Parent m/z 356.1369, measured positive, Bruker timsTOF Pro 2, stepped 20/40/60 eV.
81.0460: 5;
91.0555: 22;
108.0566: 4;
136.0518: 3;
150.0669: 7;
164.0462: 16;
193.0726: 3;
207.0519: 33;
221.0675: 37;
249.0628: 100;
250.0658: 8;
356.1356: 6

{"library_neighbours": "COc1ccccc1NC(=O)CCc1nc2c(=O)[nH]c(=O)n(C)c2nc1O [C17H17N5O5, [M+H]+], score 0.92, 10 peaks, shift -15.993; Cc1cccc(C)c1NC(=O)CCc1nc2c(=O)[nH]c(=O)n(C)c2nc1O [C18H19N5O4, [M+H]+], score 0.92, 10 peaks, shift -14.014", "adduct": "[M+H]+", "formula": "C17H17N5O4", "fragments": "249.0628 C10H9N4O4+, 221.0675 C9H9N4O3+, 207.0519 C8H7N4O3+, 193.0726 C8H9N4O2+, 91.0555 C7H7+", "smiles": "Cn1c(=O)[nH]c(=O)c2nc(CCC(=O)NCc3ccccc3)c(O)nc21", "name": "N-benzyl-3-(7-hydroxy-1-methyl-2,4-dioxo-1,2,3,4-tetrahydropteridin-6-yl)propanamide"}
